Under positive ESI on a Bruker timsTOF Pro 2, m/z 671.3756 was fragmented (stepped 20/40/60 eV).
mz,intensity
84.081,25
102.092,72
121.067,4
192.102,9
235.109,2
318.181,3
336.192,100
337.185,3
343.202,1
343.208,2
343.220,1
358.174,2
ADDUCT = [2M+H]+
FORMULA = C17H25N3O4
FRAGMENTS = 336.192 C17H26N3O4+; 192.102 C11H14NO2+; 121.067 C8H9O+; 102.092 C5H12NO+; 84.081 C5H10N+
SMILES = CN(C)C(=O)COc1cccc(CNC(=O)N2CCC(C)(O)C2)c1
